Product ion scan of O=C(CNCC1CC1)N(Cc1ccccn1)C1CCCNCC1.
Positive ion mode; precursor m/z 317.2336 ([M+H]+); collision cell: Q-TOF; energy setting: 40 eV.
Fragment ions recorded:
m/z (Th) = 163.1225, 161.1076, 149.0719, 121.0766, 109.0762, 98.0969, 92.0506, 84.0813, 82.0652
height = 2, 4, 10, 4, 12, 100, 3, 13, 2
label = C10H15N2+, C10H13N2+, C8H9N2O+, C7H9N2+, C6H9N2+, C6H12N+, C6H6N+, C5H10N+, C5H8N+
Ion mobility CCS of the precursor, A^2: 179.6
